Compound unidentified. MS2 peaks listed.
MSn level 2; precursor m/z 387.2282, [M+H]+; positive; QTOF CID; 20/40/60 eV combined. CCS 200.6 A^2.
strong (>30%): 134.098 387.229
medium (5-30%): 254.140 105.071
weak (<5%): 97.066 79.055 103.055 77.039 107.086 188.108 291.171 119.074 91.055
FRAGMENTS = 254.140 C13H20NO4+; 134.098 C9H12N+; 105.071 C8H9+; 97.066 C6H9O+
FORMULA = C22H30N2O4
SMILES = N1(C(=O)C2CC(=O)N(c3cccc(C)c3C)C2)CC(C)OC2(CCOC2C)C1
